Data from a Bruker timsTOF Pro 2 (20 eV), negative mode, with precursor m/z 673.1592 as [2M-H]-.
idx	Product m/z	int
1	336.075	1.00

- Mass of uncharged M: 337.0820
- Formula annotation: C11H14F3N5O2S
